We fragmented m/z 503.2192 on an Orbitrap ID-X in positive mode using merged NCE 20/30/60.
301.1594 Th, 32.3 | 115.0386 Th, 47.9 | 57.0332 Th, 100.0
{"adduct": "[M+H-H2O]+", "neutral_mass": "520.2228", "candidate_formulas": "C28H37ClO7 (-0.6 ppm), C24H38F2N2O4S2 (-3.1 ppm), C20H35ClFN8O3P (-3.3 ppm), C15H32F3N10O5P (-4.2 ppm), C34H32O5 (-4.8 ppm); 176 CHNOPSFCl formulas within 5 ppm", "formula": "C28H37ClO7", "class": "Lipids and lipid-like molecules > Steroids and steroid derivatives > Pregnane steroids", "groups": "ester; ketone; alcohol; steroid-type tetracycle", "name": "Beclomethasone dipropionate", "smiles": "CCC(=O)OCC(=O)C1(OC(=O)CC)C(C)CC2C3CCC4=CC(=O)C=CC4(C)C3(Cl)C(O)CC21C"}
